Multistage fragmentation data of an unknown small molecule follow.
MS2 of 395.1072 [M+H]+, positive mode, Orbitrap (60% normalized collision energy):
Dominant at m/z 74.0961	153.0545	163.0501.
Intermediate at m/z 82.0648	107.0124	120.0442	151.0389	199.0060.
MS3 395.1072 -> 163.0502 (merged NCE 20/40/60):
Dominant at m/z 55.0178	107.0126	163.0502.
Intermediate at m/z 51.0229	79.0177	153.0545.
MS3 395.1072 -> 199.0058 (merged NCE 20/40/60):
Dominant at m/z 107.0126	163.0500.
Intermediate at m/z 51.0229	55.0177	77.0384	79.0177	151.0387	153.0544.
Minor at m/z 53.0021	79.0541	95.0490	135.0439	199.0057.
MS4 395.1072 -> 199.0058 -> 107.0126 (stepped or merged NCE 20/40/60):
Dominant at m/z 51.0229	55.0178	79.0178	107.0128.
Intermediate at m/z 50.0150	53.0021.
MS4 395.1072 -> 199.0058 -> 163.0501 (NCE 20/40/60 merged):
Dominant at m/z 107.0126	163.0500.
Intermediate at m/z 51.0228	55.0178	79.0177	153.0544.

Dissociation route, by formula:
C18H20FN2O5S+ -(C10H13FN2O)-> C8H7O4S+ -(C2H4O2S)-> C6H3O2+
Question: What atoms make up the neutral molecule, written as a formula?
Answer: C18H19FN2O5S
Question: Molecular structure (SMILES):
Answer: O=S(=O)(c1ccc2c(c1)OCCO2)N1CCC(COc2ccc(F)cn2)C1
Question: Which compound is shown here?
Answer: 2-{[1-(2,3-dihydro-1,4-benzodioxine-6-sulfonyl)pyrrolidin-3-yl]methoxy}-5-fluoropyridine
